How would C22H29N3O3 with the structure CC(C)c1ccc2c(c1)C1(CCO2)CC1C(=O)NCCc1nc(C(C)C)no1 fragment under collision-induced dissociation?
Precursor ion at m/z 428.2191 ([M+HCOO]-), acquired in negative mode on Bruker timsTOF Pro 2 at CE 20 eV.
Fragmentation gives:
strong (>30%): 244.1341 382.2126
medium (5-30%): 201.1286
Ion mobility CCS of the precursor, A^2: 226.3
